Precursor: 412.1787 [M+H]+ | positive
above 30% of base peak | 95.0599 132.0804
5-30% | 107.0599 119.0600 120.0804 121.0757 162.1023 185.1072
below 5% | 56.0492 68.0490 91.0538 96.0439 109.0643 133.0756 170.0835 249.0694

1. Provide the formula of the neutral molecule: C21H25N5O2S
2. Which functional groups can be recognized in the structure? sulfonamide, benzene ring, pyridine, piperazine, pyrazole
3. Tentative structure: Cc1ccc(-n2nc(C)c(S(=O)(=O)N3CCN(c4ccccn4)CC3)c2C)cc1
4. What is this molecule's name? 1-{[3,5-DIMETHYL-1-(4-METHYLPHENYL)-1H-PYRAZOL-4-YL]SULFONYL}-4-(PYRIDIN-2-YL)PIPERAZINE
5. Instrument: Orbitrap ID-X
6. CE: NCE 60%
